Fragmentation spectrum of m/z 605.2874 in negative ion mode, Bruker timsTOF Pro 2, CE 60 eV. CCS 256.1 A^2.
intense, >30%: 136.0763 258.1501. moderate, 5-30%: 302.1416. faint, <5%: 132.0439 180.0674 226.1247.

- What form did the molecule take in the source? [2M-H]-
- Exact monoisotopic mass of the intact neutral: 303.1471
- Neutral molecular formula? C17H21NO4
- Translate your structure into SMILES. O=C(O)c1cc(COC)cc(NC(=O)CC2=CCCCC2)c1
